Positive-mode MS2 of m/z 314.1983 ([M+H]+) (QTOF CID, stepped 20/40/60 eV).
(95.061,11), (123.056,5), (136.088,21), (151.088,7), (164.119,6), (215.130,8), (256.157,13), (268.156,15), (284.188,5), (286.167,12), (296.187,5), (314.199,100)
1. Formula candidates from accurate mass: C9H25ClFN9 (+1.5 ppm), C17H23N5O (+2.4 ppm), C9H27N7O3S (+4.5 ppm), C12H23F4N5 (+6.6 ppm); 16 CHNOPSFCl formulas within 10 ppm
2. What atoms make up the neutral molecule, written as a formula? C17H23N5O
3. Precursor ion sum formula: C17H24N5O+
4. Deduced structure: Cc1cc(NC2CCOC2c2ccnn2C)nc(C2CCC2)n1
